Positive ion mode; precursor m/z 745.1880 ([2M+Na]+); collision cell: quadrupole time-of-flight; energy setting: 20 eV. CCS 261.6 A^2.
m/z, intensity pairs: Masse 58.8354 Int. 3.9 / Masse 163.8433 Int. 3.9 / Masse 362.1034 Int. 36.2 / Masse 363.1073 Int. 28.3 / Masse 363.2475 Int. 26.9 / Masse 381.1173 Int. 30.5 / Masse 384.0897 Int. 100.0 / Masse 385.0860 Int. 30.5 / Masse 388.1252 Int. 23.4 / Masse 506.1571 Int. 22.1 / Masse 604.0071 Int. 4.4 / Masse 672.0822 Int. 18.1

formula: C18H19NO5S
